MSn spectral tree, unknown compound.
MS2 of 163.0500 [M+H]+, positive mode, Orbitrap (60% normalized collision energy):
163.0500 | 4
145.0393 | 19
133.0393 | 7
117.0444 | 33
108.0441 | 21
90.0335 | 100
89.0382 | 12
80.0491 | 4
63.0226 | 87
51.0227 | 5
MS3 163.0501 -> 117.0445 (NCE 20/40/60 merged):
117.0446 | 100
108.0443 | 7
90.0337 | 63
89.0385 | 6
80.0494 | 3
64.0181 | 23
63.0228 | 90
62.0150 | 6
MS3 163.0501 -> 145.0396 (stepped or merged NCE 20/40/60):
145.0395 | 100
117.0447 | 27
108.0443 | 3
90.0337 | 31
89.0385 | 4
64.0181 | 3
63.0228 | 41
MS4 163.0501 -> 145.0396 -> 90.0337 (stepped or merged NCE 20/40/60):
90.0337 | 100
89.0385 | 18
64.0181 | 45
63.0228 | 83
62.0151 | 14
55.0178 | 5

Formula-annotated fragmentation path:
C8H7N2O2+ -(CH2O2)-> C7H5N2+
C8H7N2O2+ -(H2O)-> C8H5N2O+ -(C2HNO)-> C6H4N+
1. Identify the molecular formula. C8H6N2O2
2. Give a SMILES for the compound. O=C(O)c1ccc2cccnn12
